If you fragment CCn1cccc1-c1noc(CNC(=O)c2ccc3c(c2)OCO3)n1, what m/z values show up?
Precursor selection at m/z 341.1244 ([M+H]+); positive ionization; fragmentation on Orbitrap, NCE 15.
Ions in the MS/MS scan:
mz,intensity,formula
341.1240,4,C17H17N4O4+
206.0445,81,
178.0496,20,C9H8NO3+
151.0499,2,
149.0231,100,C8H5O3+
136.0866,82,C7H10N3+
